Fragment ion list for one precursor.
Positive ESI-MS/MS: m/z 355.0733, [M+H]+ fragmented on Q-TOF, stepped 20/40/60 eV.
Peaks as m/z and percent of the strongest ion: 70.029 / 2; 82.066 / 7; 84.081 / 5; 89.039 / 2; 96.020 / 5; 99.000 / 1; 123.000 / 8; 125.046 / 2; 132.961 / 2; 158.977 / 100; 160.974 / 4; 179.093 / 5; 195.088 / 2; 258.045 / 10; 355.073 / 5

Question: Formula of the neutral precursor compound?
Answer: C15H16Cl2N4O2
Question: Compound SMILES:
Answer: O(Cc1ccc(Cl)c(Cl)c1)C1CCN(C(=O)c2c[nH]nn2)CC1
Question: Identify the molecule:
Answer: 4-[(3,4-dichlorophenyl)methoxy]-1-(1H-1,2,3-triazole-4-carbonyl)piperidine
